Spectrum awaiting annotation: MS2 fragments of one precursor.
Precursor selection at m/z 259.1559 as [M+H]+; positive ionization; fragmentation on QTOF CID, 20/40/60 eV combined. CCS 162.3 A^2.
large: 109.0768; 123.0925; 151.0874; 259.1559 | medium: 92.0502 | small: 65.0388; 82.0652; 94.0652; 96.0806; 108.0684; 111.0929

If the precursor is [M+H]+, then M = 259.1559 - 1.0073 = 258.1486 Da.
10 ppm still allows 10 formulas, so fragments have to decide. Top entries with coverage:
C14H18N4O +2.2 ppm, 99%
C11H19FN4O2 -2.2 ppm, 100%
C12H23N2O2P -4.2 ppm, 99%
Coverage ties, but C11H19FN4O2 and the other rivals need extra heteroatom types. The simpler C14H18N4O is right (+2.2 ppm; RDBE 8).
Observed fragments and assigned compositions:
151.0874 C8H11N2O+, loss of C6H8N2
123.0925 C7H11N2+, loss of C7H8N2O
109.0768 C6H9N2+, loss of C8H10N2O
92.0502 C6H6N+, loss of C8H13N3O
Structural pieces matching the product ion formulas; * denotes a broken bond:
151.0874 *C(=O)Cc1c(C)nn(C)c1C
123.0925 *Cc1c(C)nn(C)c1C
109.0768 *c1c(C)nn(C)c1C
92.0502 *c1cc(C)ccn1
This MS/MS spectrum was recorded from Cc1ccnc(NC(=O)Cc2c(C)nn(C)c2C)c1, which has the formula C14H18N4O.
